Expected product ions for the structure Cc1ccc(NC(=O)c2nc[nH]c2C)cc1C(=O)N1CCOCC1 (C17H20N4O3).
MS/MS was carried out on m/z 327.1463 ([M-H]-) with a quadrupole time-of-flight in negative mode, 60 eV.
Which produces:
219.1139 (124, C12H15N2O2-), 175.0876 (102, C10H11N2O-), 171.0916 (74, C11H11N2-), 150.0560 (381), 148.0768 (34, C9H10NO-), 106.0668 (999, C7H8N-), 104.0506 (103, C7H6N-), 81.0467 (916, C4H5N2-)
CCS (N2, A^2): 184.4
